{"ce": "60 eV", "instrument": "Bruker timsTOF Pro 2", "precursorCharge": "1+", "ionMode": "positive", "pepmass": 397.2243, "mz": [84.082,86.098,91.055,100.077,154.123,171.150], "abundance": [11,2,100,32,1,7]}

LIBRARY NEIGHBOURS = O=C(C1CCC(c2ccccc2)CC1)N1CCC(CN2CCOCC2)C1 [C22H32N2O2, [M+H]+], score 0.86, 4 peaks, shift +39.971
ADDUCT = [M+H]+
FORMULA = C22H28N4O3
SMILES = O=C(Nc1cccn(Cc2ccccc2)c1=O)N1CCC(CN2CCOCC2)C1
NAME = N-(1-benzyl-2-oxo-1,2-dihydropyridin-3-yl)-3-[(morpholin-4-yl)methyl]pyrrolidine-1-carboxamide
